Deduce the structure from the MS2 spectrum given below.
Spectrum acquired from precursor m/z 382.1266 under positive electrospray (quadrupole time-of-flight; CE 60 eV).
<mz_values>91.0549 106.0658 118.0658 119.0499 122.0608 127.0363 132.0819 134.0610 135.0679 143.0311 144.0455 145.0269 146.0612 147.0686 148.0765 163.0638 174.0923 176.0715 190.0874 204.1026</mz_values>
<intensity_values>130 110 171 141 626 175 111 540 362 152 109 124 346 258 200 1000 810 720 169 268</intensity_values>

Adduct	[M+H]+
Neutral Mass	381.1188
Precursor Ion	C19H19F3NO4+
Fragments	145.0269 C7H4F3+; 135.0679 C8H9NO+
Formula	C19H18F3NO4
Rdbe	10
Groups	lactam, alcohol, benzene ring, trifluoromethyl
Smiles	O=C1CCc2cc(OCC(O)COc3cccc(C(F)(F)F)c3)ccc2N1
